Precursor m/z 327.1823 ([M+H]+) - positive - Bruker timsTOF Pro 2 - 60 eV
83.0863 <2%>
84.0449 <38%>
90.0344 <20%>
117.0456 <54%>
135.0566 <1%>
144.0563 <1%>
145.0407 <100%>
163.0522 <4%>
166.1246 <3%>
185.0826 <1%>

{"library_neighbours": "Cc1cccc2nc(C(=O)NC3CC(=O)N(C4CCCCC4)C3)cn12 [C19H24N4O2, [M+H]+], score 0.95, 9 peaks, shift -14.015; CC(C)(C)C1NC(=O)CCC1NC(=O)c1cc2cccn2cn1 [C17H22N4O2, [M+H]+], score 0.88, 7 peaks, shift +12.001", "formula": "C18H22N4O2", "precursor_ion": "C18H23N4O2+", "groups": "amide; lactam; pyridine; imidazole", "smiles": "O=C(NC1CC(=O)N(C2CCCCC2)C1)c1cn2ccccc2n1"}
